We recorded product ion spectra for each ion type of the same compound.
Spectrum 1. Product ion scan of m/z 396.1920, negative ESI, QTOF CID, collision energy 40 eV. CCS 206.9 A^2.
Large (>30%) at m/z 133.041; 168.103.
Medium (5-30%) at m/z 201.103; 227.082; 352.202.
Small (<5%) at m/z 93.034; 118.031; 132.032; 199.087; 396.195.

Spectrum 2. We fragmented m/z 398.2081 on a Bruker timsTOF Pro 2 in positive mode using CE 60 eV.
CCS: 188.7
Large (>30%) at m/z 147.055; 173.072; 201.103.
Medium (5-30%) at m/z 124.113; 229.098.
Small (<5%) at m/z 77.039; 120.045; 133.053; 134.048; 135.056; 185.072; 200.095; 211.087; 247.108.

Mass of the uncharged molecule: 397.1993 from 396.1920 as [M-H]-, 397.2008 from 398.2081 as [M+H]+.
{"formula": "C22H27N3O4", "fragments": "from the [M+H]+ precursor, 229.098 C13H13N2O2+; 201.103 C12H13N2O+; 173.072 C10H9N2O+; 147.055 C8H7N2O+; 124.113 C8H14N+", "smiles": "O=C(O)C1CC2CCCCC2N1C(=O)C1CCN(c2nc3ccccc3o2)CC1"}
